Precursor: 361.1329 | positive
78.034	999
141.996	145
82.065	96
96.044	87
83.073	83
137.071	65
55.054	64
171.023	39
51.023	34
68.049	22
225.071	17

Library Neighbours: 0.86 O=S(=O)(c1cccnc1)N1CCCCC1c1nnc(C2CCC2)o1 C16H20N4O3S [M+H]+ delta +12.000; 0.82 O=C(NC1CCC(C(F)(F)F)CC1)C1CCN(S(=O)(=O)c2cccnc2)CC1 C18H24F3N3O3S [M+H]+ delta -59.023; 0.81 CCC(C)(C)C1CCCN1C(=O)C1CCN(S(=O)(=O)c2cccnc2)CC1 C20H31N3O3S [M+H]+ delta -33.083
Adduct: [M+H]+
Neutral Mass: 360.1256
Candidate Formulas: C17H20N4O3S (0.0 ppm), C25H16N2O (-1.8 ppm), C10H20N10OS2 (-1.9 ppm), C13H23ClF2N2O5 (-2.0 ppm); 48 CHNOPSFCl formulas within 5 ppm
Formula: C17H20N4O3S
Smiles: O=S(=O)(c1cccnc1)N1CCC(COc2ccc(C3CC3)nn2)C1
Instrument: Orbitrap ID-X
Collision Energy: NCE 60%
